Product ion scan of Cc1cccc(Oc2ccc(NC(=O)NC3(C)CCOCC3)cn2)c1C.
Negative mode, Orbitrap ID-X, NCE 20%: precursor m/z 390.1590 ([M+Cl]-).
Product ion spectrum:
61.988:100 213.103:14[C13H13N2O-] 354.182:28[C20H24N3O3-] 390.158:25
